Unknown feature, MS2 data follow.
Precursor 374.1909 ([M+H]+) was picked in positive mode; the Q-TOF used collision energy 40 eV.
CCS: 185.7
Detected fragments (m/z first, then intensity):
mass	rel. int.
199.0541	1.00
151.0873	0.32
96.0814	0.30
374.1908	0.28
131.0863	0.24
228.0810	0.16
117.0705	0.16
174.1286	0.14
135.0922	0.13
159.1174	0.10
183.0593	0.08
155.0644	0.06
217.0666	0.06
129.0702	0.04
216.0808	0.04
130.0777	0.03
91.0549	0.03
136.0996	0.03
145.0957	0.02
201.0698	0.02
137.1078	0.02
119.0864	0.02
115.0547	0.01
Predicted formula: C20H27N3O2S
Any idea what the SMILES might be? c1cc(CC)ccc1C1CCN(S(=O)(=O)c2cn3c(n2)CCCC3C)C1
